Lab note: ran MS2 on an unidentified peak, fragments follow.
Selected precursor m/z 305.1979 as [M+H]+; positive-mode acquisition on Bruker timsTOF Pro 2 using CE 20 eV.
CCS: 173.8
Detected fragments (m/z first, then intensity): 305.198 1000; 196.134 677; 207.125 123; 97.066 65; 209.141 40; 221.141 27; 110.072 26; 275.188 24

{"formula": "C16H24N4O2", "smiles": "c1(C2CC2)n[nH]c(C2CC(OC)CN2CC2=CCCOC2)n1"}
